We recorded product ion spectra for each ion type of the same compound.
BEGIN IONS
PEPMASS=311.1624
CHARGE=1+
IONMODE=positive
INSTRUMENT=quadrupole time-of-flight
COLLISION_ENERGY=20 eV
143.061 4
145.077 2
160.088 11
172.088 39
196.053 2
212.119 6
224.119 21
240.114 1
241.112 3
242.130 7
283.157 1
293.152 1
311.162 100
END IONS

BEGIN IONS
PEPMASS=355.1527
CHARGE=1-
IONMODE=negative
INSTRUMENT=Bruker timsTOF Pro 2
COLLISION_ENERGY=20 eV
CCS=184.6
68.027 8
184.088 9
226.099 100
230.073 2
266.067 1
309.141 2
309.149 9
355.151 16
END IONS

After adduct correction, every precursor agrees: 310.1551 from 311.1624 as [M+H]+; 310.1545 from 355.1527 as [M+HCOO]-.
So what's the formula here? C16H18N6O
Which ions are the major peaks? from the [M+HCOO]- precursor, 309.149 C16H17N6O-; 226.099 C13H12N3O-; 184.088 C11H10N3-; 68.027 C2H2N3-
Write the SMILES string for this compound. Cc1nc2ccccc2nc1N1CCC(O)(Cn2ccnn2)C1
Which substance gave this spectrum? 1-(3-methylquinoxalin-2-yl)-3-[(1H-1,2,3-triazol-1-yl)methyl]pyrrolidin-3-ol
